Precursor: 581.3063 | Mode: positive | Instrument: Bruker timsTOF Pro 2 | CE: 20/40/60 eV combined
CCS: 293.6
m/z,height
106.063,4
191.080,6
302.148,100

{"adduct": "[2M+Na]+", "neutral_mass": "279.1583", "formula": "C14H21N3O3", "precursor_ion": "C28H42N6NaO6+", "fragments": "302.148 C14H21N3NaO3+, 106.063 C5H9NNa+", "smiles": "CC(C)(C)n1cc(C(=O)N2CCCCC2C(=O)O)cn1", "name": "1-(1-tert-butyl-1H-pyrazole-4-carbonyl)piperidine-2-carboxylic acid"}
